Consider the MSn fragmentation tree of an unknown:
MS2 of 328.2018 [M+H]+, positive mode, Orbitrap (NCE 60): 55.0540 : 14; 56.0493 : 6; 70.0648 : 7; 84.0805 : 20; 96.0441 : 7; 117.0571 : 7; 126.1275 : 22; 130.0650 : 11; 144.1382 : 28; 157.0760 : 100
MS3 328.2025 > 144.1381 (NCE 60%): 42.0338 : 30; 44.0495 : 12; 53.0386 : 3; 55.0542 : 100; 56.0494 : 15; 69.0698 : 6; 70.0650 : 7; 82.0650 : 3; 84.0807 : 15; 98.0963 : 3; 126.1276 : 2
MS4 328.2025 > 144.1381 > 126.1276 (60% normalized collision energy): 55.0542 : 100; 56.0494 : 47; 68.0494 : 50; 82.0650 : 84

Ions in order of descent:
C19H26N3O2+ -(C11H8N2O)-> C8H18NO+ -(H2O)-> C8H16N+
What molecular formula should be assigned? C19H25N3O2
SMILES: CCC1(CO)CCN(C(=O)Cc2ccn(-c3ccccc3)n2)CC1
